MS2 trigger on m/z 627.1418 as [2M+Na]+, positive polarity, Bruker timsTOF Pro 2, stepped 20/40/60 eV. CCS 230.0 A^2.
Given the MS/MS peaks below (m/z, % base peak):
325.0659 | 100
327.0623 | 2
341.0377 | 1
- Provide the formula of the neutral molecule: C12H18N2O3S2
